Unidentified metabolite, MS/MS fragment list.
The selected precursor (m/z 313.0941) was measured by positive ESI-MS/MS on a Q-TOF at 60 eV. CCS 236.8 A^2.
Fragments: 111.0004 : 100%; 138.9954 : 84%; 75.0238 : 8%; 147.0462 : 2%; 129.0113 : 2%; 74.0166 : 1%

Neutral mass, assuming [M+H]+: 313.0941 - 1.0073 = 312.0868 Da.
56 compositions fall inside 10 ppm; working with C14H17ClN2O4 (-2.8 ppm; RDBE 7).
Top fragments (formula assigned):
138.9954 C7H4ClO+, loss of C7H14N2O3
111.0004 C6H4Cl+, loss of C8H14N2O4
75.0238 C6H3+, loss of C8H15ClN2O4
Assign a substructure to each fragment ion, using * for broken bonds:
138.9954 *C(=O)c1cccc(Cl)c1
111.0004 *c1cccc(Cl)c1
75.0238 *c1cccc(*)c1
Solution: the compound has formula C14H17ClN2O4 and SMILES CC(C)N(CC(=O)O)C(=O)CNC(=O)c1cccc(Cl)c1.
